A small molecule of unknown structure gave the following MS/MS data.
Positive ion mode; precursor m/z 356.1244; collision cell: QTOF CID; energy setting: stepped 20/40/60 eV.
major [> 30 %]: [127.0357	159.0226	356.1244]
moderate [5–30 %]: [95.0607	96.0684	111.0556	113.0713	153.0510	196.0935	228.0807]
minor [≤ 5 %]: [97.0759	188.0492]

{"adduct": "[M+H]+", "formula": "C16H19F2N3O2S", "groups": "sulfonamide, benzene ring, pyrrolidine, pyrazole, aryl fluoride", "smiles": "Cc1c(S(=O)(=O)N2CCCC2Cc2cc(F)ccc2F)cnn1C"}
